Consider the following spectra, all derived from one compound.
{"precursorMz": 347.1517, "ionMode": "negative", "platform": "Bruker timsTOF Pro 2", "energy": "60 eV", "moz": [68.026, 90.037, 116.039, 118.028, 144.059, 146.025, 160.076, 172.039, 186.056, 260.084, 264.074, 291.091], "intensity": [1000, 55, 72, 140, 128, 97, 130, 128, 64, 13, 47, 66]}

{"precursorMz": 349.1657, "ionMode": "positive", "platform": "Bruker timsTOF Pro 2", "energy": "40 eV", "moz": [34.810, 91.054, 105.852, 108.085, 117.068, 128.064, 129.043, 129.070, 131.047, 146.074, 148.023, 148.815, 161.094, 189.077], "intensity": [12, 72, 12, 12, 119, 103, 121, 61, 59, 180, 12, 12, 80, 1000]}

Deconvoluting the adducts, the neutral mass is 348.1590 from 347.1517 as [M-H]-; 348.1584 from 349.1657 as [M+H]+.
formula	C20H20N4O2
fragments	from the [M+H]+ precursor, 189.077 C9H9N4O+, 129.043 C8H5N2+, 128.064 C10H8+, 117.068 C9H9+, 91.054 C7H7+
smiles	COc1ccc(C(NC(=O)c2cccc(-n3cncn3)c2)C2CC2)cc1
name	N-[cyclopropyl(4-methoxyphenyl)methyl]-3-(1H-1,2,4-triazol-1-yl)benzamide
